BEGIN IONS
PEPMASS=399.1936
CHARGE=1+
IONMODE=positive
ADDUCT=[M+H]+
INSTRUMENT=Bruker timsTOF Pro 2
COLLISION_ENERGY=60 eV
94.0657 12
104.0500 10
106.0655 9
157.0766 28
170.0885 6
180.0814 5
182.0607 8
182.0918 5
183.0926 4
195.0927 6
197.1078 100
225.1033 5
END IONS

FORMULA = C23H22N6O
SMILES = O=C(Nc1ccccc1Cn1cncn1)C1CCn2c(cnc2-c2ccccc2)C1
